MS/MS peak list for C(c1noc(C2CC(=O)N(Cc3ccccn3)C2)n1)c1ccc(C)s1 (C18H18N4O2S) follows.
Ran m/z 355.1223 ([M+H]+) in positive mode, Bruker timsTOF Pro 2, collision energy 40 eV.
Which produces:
77.0397, 3 "C6H5+"; 78.0471, 2; 92.0501, 8 "C6H6N+"; 111.0268, 100 "C6H7S+"; 121.0766, 2 "C7H9N2+"; 203.0821, 5
CCS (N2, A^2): 176.1
